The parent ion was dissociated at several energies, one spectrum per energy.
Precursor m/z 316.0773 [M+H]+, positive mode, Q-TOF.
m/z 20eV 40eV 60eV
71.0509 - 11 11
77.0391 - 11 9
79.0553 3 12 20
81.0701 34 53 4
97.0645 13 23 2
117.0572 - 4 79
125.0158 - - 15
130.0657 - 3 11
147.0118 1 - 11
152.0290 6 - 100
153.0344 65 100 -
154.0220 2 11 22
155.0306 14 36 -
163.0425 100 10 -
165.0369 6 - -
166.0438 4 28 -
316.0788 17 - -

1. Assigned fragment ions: 163.0425 C6H11O3S+; 147.0118 C5H7O3S+; 125.0158 C7H6Cl+; 117.0572 C8H7N+; 97.0645 C6H9O+; 81.0701 C6H9+; 79.0553 C6H7+; 77.0391 C6H5+
2. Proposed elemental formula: C14H18ClNO3S
3. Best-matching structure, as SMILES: O=S(=O)(CCC1CCCO1)N1CCc2c(Cl)cccc21
